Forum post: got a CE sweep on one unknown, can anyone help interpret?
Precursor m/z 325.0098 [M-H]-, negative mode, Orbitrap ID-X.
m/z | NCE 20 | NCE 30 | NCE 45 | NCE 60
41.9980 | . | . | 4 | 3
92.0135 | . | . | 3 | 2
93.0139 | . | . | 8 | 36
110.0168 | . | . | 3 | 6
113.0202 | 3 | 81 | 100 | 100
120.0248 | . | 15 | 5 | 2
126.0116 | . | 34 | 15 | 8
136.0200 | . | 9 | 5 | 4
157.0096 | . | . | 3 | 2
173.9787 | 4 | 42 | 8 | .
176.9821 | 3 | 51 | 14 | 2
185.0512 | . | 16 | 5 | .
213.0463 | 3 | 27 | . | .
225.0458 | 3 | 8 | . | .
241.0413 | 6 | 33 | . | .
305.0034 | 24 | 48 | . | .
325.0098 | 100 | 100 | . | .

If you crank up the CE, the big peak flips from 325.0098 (C13H7F2N2O4S-) to 113.0202 (C6H3F2-).
formula	C13H8F2N2O4S
smiles	O=S(=O)(Nc1cc(-c2ccoc2)no1)c1ccc(F)cc1F
name	2,4-DIFLUORO-N-[3-(FURAN-3-YL)-1,2-OXAZOL-5-YL]BENZENE-1-SULFONAMIDE
